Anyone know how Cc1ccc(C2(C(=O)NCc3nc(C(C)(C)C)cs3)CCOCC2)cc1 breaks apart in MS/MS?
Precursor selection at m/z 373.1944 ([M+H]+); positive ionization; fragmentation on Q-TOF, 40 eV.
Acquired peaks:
s [>30%]	105.070 [C8H9+]	117.070 [C9H9+]	119.086 [C9H11+]	131.086 [C10H11+]	145.102 [C11H13+]	157.102 [C12H13+]	175.112 [C12H15O+]
m [5-30%]	83.049 [C5H7O+]	142.078 [C11H10+]	147.081 [C10H11O+]	147.117 [C11H15+]	154.069 [C8H12NS+]
